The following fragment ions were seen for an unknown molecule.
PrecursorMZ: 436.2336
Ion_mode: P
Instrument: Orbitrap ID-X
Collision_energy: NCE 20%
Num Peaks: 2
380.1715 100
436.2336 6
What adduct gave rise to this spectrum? [M+H]+
Which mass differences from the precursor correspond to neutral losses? C4H8 (butene) to 380.1715
State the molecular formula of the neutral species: C24H29N5O3
Putative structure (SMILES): Cc1nn(C(C)(C)C)c2nc(C(C)C)cc(C(=O)Nc3ccc4c(c3)OCC(=O)N4C)c12
